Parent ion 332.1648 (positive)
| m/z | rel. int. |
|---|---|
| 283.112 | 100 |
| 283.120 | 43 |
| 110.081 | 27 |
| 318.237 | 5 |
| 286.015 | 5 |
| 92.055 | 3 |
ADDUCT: [M+NH4]+
FORMULA: C14H22N2O4S
FRAGMENTS: 283.112 C13H19N2O3S+
NAME: 5-[(cyclopentanesulfonyl)methyl]-3-(1-methoxycyclopentyl)-1,2,4-oxadiazole
SMILES: O=S(=O)(Cc1nc(C2(OC)CCCC2)no1)C1CCCC1
INSTRUMENT: Bruker timsTOF Pro 2
COLLISION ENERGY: 20/40/60 eV combined
CCS: 252.1
